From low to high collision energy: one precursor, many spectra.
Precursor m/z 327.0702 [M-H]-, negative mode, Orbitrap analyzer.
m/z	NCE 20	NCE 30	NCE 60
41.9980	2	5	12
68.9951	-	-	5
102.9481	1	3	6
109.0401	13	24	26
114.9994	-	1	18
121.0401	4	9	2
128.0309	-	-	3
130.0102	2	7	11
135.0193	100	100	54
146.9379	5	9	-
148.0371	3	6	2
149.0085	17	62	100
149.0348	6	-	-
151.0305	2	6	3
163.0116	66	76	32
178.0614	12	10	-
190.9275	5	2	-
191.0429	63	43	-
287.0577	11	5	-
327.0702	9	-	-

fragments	287.0577 C13H8FN4O3-; 135.0193 C6H3N2O2-; 109.0401 C5H5N2O-; 41.9980 CNO-
formula	C13H11F3N4O3
smiles	CC(C(=O)Nc1ncccc1O)n1nc(C(F)(F)F)ccc1=O
